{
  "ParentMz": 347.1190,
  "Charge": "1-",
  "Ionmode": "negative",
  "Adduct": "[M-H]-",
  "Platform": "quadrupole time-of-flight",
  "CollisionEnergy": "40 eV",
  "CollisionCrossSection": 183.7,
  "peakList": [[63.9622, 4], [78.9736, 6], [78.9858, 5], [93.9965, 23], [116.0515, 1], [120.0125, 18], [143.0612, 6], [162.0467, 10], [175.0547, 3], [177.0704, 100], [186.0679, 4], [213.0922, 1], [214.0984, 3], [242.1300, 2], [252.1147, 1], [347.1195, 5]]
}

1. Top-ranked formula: C16H20N4O3S
2. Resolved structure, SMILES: CS(=O)(=O)NC1CCN(C(=O)c2cnn(-c3ccccc3)c2)CC1
